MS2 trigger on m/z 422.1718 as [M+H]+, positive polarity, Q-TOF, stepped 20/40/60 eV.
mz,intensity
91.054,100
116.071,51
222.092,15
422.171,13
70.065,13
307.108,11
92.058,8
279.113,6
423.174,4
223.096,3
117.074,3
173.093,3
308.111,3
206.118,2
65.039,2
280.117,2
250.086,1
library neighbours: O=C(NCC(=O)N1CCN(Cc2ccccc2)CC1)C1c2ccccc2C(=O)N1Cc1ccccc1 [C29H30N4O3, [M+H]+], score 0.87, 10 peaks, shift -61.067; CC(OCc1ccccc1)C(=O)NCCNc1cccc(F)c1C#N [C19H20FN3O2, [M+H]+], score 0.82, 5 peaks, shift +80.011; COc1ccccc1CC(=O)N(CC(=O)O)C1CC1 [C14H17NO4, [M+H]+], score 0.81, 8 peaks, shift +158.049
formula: C23H23N3O5
diagnostic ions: 91.054 = benzyl/tropylium; 70.065 = pyrrolinium (proline/pyrrolidine immonium)
rdbe: 14
smiles: O=C(O)C1CCCN1C(=O)CNC(=O)C1c2ccccc2C(=O)N1Cc1ccccc1
